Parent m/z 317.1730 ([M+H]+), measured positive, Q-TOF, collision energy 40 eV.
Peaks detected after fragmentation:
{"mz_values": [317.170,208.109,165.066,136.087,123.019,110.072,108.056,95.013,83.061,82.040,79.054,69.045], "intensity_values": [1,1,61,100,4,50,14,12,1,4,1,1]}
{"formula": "C15H20N6O2", "smiles": "CCCn1nc(C(=O)NC(C)c2nnc3n2CCC3)ccc1=O"}
